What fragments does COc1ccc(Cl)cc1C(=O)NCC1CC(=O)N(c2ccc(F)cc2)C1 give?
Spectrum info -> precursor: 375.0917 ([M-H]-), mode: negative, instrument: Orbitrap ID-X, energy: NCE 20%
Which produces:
41.998	447
82.029	128
111.000	184
141.011	200
233.073	148
375.092	999
